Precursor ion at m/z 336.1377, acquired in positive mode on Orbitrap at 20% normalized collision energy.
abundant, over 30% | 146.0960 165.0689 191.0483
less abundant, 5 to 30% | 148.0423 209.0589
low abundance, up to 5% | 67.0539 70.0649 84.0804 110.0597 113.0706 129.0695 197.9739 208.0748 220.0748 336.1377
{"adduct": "[M+H]+", "formula": "C16H21N3O3S", "smiles": "NS(=O)(=O)CC1CCCN1C(=O)NC1C2Cc3ccccc3C21"}
